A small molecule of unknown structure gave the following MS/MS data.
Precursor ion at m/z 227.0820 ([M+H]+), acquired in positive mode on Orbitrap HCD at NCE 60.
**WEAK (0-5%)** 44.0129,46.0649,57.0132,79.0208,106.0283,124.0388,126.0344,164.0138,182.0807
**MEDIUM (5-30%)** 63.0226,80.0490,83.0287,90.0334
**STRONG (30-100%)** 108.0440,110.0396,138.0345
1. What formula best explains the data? C10H11FN2O3
2. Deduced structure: CCNC(=O)Nc1cccc(F)c1C(=O)O
